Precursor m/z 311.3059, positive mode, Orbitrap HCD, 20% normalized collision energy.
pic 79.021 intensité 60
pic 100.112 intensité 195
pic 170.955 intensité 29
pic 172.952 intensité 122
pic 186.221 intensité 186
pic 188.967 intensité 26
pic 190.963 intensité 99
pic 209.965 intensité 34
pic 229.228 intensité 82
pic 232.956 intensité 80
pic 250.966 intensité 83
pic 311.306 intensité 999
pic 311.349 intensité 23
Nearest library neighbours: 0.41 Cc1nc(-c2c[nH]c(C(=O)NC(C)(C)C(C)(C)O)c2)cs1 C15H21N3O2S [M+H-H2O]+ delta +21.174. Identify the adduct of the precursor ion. [M+H]+. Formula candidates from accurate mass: C19H38N2O (+0.7 ppm). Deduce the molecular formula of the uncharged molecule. C19H38N2O. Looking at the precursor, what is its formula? C19H39N2O+. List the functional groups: urea, long alkyl chain. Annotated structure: CCCCCCCCCCCCNC(=O)NC1CCCCC1. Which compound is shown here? 1-cyclohexyl-3-dodecylurea.
